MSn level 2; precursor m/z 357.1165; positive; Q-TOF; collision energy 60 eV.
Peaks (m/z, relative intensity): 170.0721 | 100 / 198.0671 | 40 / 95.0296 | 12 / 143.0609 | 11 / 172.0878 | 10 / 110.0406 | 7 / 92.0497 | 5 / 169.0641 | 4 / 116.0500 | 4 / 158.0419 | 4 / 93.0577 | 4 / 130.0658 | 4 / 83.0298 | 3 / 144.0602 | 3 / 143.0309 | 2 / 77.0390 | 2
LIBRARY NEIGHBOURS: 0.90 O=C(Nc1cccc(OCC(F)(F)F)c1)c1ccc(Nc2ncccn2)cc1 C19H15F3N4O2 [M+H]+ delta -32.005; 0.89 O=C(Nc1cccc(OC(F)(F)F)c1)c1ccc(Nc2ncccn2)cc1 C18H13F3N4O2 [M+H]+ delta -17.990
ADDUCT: [M+H]+
FORMULA: C18H14F2N4O2
DIAGNOSTIC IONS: 77.0390 = phenyl
RDBE: 13
SMILES: O=C(Nc1cccc(OC(F)F)c1)c1ccc(Nc2ncccn2)cc1
